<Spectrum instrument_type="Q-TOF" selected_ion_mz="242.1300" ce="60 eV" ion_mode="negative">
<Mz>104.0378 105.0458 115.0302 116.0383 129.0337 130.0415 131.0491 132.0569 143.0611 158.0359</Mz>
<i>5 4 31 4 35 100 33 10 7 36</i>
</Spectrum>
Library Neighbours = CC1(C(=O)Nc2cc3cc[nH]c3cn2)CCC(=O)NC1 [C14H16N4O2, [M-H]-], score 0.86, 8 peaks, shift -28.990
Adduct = [M-H]-
Formula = C14H17N3O
Precursor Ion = C14H16N3O-
Name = 2,4-dimethyl-N-{1H-pyrrolo[2,3-c]pyridin-5-yl}pent-4-enamide
Smiles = C=C(C)CC(C)C(=O)Nc1cc2cc[nH]c2cn1
